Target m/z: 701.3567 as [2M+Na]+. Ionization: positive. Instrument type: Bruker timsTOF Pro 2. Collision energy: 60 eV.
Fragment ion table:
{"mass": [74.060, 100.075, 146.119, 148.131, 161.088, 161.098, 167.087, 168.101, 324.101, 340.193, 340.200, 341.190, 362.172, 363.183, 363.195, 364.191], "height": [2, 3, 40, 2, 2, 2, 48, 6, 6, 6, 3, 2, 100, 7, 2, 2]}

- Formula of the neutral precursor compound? C21H25NO3
- Sum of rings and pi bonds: 10
- Resolved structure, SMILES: CCOCC1CN(C(=O)C(c2ccccc2)c2ccccc2)CCO1
